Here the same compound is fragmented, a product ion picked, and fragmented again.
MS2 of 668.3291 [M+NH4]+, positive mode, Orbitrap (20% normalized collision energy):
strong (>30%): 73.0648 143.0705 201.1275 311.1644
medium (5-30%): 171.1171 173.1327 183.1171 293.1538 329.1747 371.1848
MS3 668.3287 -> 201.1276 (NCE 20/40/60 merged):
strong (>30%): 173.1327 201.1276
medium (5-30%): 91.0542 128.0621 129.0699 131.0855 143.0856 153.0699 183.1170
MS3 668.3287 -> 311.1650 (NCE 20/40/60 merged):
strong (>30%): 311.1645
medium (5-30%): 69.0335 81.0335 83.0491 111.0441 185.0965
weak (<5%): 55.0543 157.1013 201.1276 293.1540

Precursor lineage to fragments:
C33H50NO13+ -(C19H33NO12)-> C14H17O+
C33H50NO13+ -(C13H27NO10)-> C20H23O3+
Q: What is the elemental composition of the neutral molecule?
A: C33H46O13
Q: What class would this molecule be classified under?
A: Pentacarboxylic acids and derivatives
Q: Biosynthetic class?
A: Terpenoids > Diterpenoids > Colensane and Clerodane diterpenoids
Q: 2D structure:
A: CCC(C)(OC(C)=O)C(=O)OC1C(OC(C)=O)CC2C(C)(C3CC4C=COC4O3)C(C)CC(OC(C)=O)C2(COC(C)=O)C12CO2
Q: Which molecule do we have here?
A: Clerodendrin b acetate
